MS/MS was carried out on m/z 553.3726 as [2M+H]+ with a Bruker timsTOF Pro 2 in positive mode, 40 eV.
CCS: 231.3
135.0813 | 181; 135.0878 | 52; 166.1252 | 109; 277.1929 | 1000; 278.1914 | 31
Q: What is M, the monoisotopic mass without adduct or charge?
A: 276.1838
Q: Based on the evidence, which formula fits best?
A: C16H24N2O2
Q: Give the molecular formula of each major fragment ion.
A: 277.1929 C16H25N2O2+; 135.0813 C9H11O+
Q: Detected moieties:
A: amide; primary amine; benzene ring
Q: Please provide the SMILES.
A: CCOc1ccccc1CN(C)C(=O)C1CCCC1N
